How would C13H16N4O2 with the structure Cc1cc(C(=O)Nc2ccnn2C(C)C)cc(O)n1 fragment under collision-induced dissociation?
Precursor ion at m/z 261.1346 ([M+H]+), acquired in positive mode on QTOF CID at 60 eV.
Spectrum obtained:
M/Z,norm. int.,Annotation
67.019,0.07,
80.050,0.26,C5H6N+
82.041,0.06,C3H4N3+
90.035,0.04,C6H4N+
91.042,0.09,C6H5N+
92.050,0.11,C6H6N+
94.040,0.11,C4H4N3+
108.045,1.00,C6H6NO+
110.035,0.19,C4H4N3O+
119.060,0.11,C7H7N2+
146.071,0.13,
201.077,0.06,C10H9N4O+
Collision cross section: 167.9
